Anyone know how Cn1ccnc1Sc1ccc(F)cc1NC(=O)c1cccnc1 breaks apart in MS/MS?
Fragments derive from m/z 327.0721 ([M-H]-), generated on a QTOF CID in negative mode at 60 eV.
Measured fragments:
LOW ABUNDANCE: [220.038 [C10H7FN3S-]]
LESS ABUNDANT: [78.037, 97.993 [C3H2N2S-], 113.017, 113.021, 119.992, 165.998, 166.009, 191.005, 214.050]
ABUNDANT: [151.997 [C7H3FNS-], 167.993 [C7H3FNOS-]]
CCS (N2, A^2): 172.6
